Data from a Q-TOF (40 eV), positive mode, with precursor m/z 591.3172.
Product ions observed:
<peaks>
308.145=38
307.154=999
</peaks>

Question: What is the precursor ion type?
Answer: [2M+Na]+
Question: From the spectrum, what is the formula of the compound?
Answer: C16H20N4O
